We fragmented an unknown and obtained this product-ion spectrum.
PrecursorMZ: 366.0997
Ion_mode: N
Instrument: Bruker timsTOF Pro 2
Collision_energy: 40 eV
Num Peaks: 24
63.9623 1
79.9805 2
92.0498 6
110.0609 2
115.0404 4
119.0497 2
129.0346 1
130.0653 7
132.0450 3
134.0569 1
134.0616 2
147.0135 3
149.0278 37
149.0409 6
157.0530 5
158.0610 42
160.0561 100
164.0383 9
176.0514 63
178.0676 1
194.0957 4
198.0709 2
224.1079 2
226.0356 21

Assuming [M-H]-, what neutral mass results? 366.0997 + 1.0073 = 367.1070 Da.
formula_candidates=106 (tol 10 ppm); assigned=C15H20F3NO4S; error=+1.3 ppm; rdbe=5
Assign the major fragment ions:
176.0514 C10H7FNO-, loss of C5H12F2O3S
164.0383 C5H10NO3S-, loss of C10H9F3O
149.0409 C9H6FO-, loss of C6H13F2NO3S
149.0278 C5H9O3S-, loss of C10H10F3NO
130.0653 C9H8N-, loss of C6H11F3O4S
Substructure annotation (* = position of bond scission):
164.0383 *NS(=O)(=O)CC1CCOC1
149.0278 *S(=O)(=O)CC1CCOC1
With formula C15H20F3NO4S, the structure that explains the spectrum is Cc1ccc(CNS(=O)(=O)CC2CCOC2)c(OCC(F)(F)F)c1.
